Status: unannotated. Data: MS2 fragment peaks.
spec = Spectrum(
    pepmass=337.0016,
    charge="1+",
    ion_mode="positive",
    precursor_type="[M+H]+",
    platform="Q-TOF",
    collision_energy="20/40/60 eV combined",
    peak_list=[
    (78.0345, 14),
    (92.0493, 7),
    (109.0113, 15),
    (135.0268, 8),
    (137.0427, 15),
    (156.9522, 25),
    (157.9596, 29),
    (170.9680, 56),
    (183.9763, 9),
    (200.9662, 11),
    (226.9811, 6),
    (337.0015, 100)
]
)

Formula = C14H13BrN2OS
Smiles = O=C(NCCSc1ccccc1)c1ccncc1Br
